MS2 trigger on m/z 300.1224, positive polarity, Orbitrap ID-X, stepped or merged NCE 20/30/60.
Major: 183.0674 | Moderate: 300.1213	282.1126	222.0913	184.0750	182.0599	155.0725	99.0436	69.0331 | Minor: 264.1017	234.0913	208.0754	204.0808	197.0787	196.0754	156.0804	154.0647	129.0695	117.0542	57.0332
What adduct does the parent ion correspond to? [M+H]+. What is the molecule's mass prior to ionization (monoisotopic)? 299.1158. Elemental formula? C17H17NO4. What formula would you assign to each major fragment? 184.0750 C12H10NO+, 183.0674 C12H9NO+, 99.0436 C5H7O2+. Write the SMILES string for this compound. OC1COCC(N2c3ccccc3Oc3ccccc32)C1O.
